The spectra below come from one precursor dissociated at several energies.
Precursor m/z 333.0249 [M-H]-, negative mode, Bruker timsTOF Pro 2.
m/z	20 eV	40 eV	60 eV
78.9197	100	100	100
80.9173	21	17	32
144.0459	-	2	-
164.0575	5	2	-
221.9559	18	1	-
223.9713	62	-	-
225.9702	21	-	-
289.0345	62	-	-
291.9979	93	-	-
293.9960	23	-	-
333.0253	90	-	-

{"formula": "C15H15BrN2O2", "smiles": "Cc1noc(C2CC2)c1NC(=O)c1cccc(Br)c1C", "name": "3-bromo-N-(5-cyclopropyl-3-methyl-1,2-oxazol-4-yl)-2-methylbenzamide"}
